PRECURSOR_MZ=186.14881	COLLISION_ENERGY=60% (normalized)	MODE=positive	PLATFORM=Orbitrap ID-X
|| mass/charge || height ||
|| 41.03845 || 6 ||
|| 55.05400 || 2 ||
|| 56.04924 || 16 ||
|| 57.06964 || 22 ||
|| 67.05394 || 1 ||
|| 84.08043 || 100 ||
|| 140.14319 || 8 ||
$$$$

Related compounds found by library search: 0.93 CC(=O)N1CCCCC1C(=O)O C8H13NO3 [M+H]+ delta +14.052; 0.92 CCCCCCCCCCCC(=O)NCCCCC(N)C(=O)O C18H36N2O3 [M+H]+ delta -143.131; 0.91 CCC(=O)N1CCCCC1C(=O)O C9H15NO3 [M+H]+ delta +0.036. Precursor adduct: [M+H]+. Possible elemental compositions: C10H19NO2 (-0.2 ppm). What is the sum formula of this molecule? C10H19NO2. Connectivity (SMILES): CC(C)CN1CCCCC1C(=O)O.
